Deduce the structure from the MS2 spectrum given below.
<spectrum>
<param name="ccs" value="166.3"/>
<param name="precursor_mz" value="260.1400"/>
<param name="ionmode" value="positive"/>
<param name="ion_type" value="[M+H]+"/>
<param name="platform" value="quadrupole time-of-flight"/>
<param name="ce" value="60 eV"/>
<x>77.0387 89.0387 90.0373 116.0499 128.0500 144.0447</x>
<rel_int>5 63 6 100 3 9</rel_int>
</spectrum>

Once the [M+H]+ adduct is accounted for, M = 260.1400 - 1.0073 = 259.1327 Da.
Mass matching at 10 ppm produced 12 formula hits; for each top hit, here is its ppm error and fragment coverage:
C7H17N9S -0.2 ppm, 40%
C6H19ClFN7O +1.4 ppm, 5%
C14H17N3O2 +2.5 ppm, 97%
C9H18ClN7 +5.8 ppm, 8%
C7H14FN9O +8.4 ppm, 97%
Candidate C14H17N3O2 preferred (+2.5 ppm, RDBE 8); candidates such as C7H14FN9O achieve the same coverage only with more heteroatom kinds.
Can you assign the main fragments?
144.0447 C9H6NO+, loss of C5H12N2O
116.0499 C8H6N+, loss of C6H12N2O2
77.0387 C6H5+, loss of C8H13N3O2; phenyl
Fragment-to-structure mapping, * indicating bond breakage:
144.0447 *c1coc(-c2ccccc2)n1
77.0387 *c1ccccc1
So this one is N-(2-amino-2-methylpropyl)-2-phenyl-1,3-oxazole-4-carboxamide, C14H17N3O2, with SMILES CC(C)(N)CNC(=O)c1coc(-c2ccccc2)n1.
